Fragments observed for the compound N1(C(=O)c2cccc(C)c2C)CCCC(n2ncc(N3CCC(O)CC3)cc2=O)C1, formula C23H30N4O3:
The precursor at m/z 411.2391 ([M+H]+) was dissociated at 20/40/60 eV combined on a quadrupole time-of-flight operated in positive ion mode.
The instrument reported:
411.241 100
216.139 4
196.109 3
133.066 79
105.071 27
103.055 2
79.055 3
77.039 2
Ion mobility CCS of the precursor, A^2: 205.9
